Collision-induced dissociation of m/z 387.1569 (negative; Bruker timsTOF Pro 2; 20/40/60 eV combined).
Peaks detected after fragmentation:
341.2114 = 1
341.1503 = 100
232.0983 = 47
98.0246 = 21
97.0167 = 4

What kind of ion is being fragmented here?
[M+HCOO]-
What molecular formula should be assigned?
C19H22N2O4
Which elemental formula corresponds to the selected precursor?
C20H23N2O6-
Annotate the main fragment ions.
341.1503 C19H21N2O4-; 232.0983 C13H14NO3-; 98.0246 C4H4NO2-
SMILES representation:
c1(CNC(=O)C2CC(=O)N(Cc3ccco3)C2)ccccc1COC
